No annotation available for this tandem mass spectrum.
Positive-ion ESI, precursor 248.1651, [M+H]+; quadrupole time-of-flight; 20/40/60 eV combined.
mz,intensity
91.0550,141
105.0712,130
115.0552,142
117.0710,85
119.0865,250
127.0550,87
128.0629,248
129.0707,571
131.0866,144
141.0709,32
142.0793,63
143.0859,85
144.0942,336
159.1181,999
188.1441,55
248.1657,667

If [M+H]+ is correct, the neutral compound is 248.1651 - 1.0073 = 247.1578 Da.
My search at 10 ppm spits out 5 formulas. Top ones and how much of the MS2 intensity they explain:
C8H21N7S -0.4 ppm, 0%
C12H22FNO3 -2.2 ppm, 6%
C15H21NO2 +2.4 ppm, 96%
C10H22ClN5 +5.9 ppm, 0%
C8H18FN7O +8.6 ppm, 96%
Coverage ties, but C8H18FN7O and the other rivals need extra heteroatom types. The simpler C15H21NO2 is right (+2.4 ppm; RDBE 6).
Interpretation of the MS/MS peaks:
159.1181 C12H15+, loss of C3H7NO2
144.0942 C11H12+, loss of C4H10NO2
129.0707 C10H9+, loss of C5H13NO2
128.0629 C10H8+, loss of C5H14NO2
119.0865 C9H11+, loss of C6H11NO2
Substructure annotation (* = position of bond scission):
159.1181 *CCCC(*)c1ccc(C)c(C)c1
144.0942 *CCC(*)c1ccc(C)c(C)c1
129.0707 *CC(*)c1ccc(C)c(C)c1
119.0865 *C(*)c1ccc(C)c(C)c1
Assigned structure Cc1ccc(C2CCCN2CCC(=O)O)cc1C; molecular formula C15H21NO2.
